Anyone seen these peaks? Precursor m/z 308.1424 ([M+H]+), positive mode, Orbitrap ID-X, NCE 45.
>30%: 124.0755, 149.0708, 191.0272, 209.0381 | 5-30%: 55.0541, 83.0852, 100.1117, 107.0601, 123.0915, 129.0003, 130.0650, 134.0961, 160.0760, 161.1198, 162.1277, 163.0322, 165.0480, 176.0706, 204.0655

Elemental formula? C15H21N3O2S
Canonical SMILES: Cc1nc(-c2c[nH]c(C(=O)NC(C)(C)C(C)(C)O)c2)cs1
